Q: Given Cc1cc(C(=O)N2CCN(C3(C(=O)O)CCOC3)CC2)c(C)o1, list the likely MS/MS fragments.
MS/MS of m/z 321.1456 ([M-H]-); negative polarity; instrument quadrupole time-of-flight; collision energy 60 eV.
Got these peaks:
+++ (>30%): m/z 93.034 95.050
++ (5-30%): m/z 82.066 108.044 122.025 122.062
